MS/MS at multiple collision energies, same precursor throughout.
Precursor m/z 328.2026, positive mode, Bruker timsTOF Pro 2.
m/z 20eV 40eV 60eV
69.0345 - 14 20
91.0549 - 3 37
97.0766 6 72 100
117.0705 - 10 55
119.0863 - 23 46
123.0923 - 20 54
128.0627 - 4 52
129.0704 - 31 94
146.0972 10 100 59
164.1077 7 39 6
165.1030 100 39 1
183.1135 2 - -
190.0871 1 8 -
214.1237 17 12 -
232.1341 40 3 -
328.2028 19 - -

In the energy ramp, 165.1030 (C9H13N2O+) starts as the base peak and 97.0766 (C5H9N2+) ends as it.
{"adduct": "[M+H]+", "formula": "C19H25N3O2", "smiles": "Cc1cc(C)n(C(C)CC(=O)N2CCc3ccccc3C2CO)n1"}
